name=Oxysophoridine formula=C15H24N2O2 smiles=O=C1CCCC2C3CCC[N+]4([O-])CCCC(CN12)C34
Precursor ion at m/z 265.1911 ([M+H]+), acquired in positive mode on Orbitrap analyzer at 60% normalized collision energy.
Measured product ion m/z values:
moz:98.096, i:14; moz:120.081, i:5; moz:136.112, i:17; moz:137.120, i:14; moz:148.112, i:11; moz:149.120, i:7; moz:150.128, i:21; moz:151.135, i:7; moz:161.083, i:5; moz:162.128, i:7; moz:177.139, i:22; moz:205.134, i:44; moz:206.190, i:6; moz:247.180, i:100; moz:248.188, i:5; moz:265.191, i:8.
